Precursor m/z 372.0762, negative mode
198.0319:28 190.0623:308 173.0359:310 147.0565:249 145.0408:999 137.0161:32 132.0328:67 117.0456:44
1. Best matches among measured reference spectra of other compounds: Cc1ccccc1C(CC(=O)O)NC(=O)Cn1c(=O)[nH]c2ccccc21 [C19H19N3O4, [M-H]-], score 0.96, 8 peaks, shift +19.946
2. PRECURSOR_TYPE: [M-H]-
3. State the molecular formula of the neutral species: C18H16ClN3O4
4. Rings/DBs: 12
5. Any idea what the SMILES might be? O=C(O)CC(NC(=O)Cn1c(=O)[nH]c2ccccc21)c1cccc(Cl)c1
6. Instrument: Bruker timsTOF Pro 2
7. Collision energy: 40 eV
8. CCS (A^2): 183.7
